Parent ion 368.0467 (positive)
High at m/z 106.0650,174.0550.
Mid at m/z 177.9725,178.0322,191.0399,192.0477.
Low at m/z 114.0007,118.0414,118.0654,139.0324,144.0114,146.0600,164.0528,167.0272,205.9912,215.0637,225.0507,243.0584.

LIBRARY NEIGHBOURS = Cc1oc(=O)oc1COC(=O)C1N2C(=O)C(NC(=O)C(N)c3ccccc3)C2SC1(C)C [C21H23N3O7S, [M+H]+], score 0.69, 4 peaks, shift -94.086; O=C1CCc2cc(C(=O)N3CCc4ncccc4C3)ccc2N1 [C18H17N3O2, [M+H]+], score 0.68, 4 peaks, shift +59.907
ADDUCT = [M+H]+
CANDIDATE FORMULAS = C15H14ClN3O4S (+0.2 ppm), C23H10ClNO2 (-1.6 ppm), C11H18ClF3NO3PS (+2.3 ppm); 75 CHNOPSFCl formulas within 5 ppm
FORMULA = C15H14ClN3O4S
FRAGMENTS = 192.0477 C10H10NOS+, 177.9725 C5H5ClNO2S+, 174.0550 C10H8NO2+, 114.0007 C4H4NOS+, 106.0650 C7H8N+
CLASS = Organic acids and derivatives > Carboxylic acids and derivatives > Amino acids, peptides, and analogues
NAME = cefaclor
SMILES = NC(C(=O)NC1C(=O)N2C(C(=O)O)=C(Cl)CSC12)c1ccccc1
INSTRUMENT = Orbitrap ID-X
COLLISION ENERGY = 20% (normalized)
